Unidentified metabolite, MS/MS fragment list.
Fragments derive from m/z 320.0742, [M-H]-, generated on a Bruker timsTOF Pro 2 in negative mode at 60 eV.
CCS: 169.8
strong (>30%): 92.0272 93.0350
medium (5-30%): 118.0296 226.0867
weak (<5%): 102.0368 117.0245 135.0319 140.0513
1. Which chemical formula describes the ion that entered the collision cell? C16H12F2NO4-
2. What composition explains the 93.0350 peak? C6H5O-
3. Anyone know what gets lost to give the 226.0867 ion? C2F2O2
4. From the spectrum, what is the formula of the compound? C16H13F2NO4
5. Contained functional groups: carboxylic acid, amide, benzene ring
6. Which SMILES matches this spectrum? O=C(O)c1cccc(CNC(=O)c2cccc(OC(F)F)c2)c1
